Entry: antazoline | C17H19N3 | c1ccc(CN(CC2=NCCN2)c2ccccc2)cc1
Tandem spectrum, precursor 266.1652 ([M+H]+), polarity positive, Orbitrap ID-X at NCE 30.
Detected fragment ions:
# Large
91.0538	196.1119
# Medium
72.0804	195.0915	266.1652
# Small
106.0647	161.1071	209.1074
